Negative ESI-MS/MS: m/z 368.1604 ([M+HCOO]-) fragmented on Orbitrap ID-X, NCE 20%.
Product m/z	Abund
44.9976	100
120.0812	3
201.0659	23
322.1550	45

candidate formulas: C19H21N3O2 (-3.7 ppm), C12H26N3O5P (+3.7 ppm), C11H23ClFN7O (-4.5 ppm), C15H17N9 (+4.7 ppm); 15 CHNOPSFCl formulas within 5 ppm
formula: C19H21N3O2
fragments: 322.1550 C19H20N3O2-, 201.0659 C11H9N2O2-
groups: lactam, urea, benzene ring
name: 1-(3,5-DIMETHYLPHENYL)-3-(2-OXO-1-PHENYLPYRROLIDIN-3-YL)UREA
smiles: Cc1cc(C)cc(NC(=O)NC2CCN(c3ccccc3)C2=O)c1
